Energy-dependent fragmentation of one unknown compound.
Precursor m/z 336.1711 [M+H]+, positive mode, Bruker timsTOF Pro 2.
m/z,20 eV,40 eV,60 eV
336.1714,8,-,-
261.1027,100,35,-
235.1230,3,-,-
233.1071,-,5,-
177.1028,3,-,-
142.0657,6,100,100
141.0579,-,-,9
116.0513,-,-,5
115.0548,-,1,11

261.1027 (C17H13N2O+) dominates at low energy and 142.0657 (C10H8N+) at high energy.
FRAGMENTS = 261.1027 C17H13N2O+; 142.0657 C10H8N+
FORMULA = C20H21N3O2
SMILES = c1(C(=O)NC(C)CO)ccc(NCc2cccc3cccnc23)cc1
NAME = N-(1-hydroxypropan-2-yl)-4-{[(quinolin-8-yl)methyl]amino}benzamide
